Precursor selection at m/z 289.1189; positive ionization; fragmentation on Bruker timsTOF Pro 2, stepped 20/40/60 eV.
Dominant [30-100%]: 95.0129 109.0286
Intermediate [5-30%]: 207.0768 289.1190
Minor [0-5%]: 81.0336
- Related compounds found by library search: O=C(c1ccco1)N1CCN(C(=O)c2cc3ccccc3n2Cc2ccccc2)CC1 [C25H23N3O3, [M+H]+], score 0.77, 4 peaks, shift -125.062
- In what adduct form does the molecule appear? [M+H]+
- What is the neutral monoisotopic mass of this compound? 288.1110
- Candidate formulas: C15H16N2O4 (+2.1 ppm), C12H20ClF3O2 (+4.3 ppm), C13H13FN6O (-6.5 ppm); 38 CHNOPSFCl formulas within 10 ppm
- Which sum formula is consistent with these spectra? C15H16N2O4
- Can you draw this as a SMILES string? Cc1ccoc1C(=O)N1CCN(C(=O)c2ccoc2)CC1
